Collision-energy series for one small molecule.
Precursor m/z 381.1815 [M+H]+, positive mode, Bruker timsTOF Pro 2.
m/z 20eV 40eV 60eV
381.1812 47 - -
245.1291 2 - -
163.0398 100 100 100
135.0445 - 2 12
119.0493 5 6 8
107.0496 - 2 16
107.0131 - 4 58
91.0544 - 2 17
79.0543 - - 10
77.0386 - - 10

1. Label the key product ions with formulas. 163.0398 C9H7O3+, 135.0445 C8H7O2+, 107.0496 C7H7O+, 107.0131 C6H3O2+, 91.0544 C7H7+, 79.0543 C6H7+, 77.0386 C6H5+
2. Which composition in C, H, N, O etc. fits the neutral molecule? C22H24N2O4
3. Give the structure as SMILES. Cc1cccc(C(=O)N2CCCN(C(=O)c3cccc4c3OCCO4)CC2)c1
